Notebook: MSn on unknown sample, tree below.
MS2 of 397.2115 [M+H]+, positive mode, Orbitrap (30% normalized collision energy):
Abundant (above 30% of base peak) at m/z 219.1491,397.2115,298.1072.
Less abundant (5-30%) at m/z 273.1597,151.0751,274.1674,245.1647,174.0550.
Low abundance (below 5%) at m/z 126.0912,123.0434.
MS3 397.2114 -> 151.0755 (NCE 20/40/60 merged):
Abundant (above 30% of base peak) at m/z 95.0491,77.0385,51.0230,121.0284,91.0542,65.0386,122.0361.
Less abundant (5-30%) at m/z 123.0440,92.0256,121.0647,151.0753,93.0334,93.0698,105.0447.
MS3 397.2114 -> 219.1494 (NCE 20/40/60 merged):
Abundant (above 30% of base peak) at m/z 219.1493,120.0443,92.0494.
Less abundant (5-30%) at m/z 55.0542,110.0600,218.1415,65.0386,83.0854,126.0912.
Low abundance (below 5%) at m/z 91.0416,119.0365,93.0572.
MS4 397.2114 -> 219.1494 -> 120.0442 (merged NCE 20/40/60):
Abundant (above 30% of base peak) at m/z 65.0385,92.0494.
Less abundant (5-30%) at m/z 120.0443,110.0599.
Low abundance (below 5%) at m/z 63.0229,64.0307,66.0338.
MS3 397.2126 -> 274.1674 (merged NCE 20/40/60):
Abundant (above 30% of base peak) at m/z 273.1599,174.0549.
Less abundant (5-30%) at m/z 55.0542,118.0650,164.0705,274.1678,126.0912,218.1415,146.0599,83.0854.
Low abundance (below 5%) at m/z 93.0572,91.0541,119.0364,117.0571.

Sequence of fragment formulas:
C23H29N2O4+ -(C14H18N2O2)-> C9H11O2+
C23H29N2O4+ -(C10H10O3)-> C13H19N2O+ -(C6H13N)-> C7H6NO+
C23H29N2O4+ -(C7H7O2)-> C16H22N2O2+
Question: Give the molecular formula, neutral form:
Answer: C23H28N2O4
Question: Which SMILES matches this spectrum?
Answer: COc1ccccc1OC(C)C(=O)Nc1cccc(C(=O)N2CCC(C)CC2)c1
